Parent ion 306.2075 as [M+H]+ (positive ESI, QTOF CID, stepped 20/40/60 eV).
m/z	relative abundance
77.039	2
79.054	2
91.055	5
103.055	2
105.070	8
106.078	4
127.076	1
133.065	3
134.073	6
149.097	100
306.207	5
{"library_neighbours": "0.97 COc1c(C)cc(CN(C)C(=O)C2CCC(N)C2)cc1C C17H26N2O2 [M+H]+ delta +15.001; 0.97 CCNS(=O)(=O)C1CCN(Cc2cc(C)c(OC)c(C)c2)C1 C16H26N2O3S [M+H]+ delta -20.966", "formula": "C18H27NO3", "fragments": "149.097 C10H13O+, 134.073 C9H10O+, 105.070 C8H9+", "groups": "amide; methoxy; benzene ring", "smiles": "COc1c(C)cc(CN(C)C(=O)CCC2CCCO2)cc1C"}
